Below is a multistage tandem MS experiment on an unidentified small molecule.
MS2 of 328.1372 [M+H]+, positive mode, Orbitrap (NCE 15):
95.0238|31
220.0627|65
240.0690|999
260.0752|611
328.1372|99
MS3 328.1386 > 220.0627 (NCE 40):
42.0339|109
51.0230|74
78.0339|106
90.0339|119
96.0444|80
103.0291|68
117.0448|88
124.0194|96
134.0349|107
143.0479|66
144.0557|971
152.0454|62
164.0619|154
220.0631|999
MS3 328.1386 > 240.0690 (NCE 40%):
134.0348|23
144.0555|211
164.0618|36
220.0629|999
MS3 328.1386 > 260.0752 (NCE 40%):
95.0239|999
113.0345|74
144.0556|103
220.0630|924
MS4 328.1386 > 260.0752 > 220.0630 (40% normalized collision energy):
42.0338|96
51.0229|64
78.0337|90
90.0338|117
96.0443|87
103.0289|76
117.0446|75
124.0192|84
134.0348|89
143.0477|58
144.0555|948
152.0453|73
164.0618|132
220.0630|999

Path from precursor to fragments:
C14H17F3N5O+ -(C5H10F2)-> C9H7FN5O+
C14H17F3N5O+ -(C5H9F)-> C9H8F2N5O+
C14H17F3N5O+ -(C5H8)-> C9H9F3N5O+ -(F2H2)-> C9H7FN5O+
Candidate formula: C14H16F3N5O. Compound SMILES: Cn1cc(NC(=O)c2ccnn2C2CCCC2)c(C(F)(F)F)n1.
